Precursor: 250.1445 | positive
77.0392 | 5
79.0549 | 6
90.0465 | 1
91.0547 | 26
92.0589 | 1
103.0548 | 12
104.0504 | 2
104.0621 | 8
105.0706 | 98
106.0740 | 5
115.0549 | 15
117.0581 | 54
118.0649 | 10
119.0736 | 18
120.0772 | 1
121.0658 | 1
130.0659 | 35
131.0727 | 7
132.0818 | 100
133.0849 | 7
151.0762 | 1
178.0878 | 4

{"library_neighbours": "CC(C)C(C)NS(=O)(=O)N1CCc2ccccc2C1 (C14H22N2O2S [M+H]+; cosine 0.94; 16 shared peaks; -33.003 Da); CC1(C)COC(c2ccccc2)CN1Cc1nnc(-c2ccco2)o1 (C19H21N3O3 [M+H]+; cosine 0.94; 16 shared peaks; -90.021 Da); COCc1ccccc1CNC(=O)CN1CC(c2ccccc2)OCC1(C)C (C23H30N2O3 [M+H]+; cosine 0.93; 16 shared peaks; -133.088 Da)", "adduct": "[M+H]+", "neutral_mass": "249.1365", "formula": "C14H19NO3", "smiles": "CC1(C)COC(c2ccccc2)CN1CC(=O)O", "instrument": "Bruker timsTOF Pro 2", "collision_energy": "40 eV", "ccs": "158.2"}
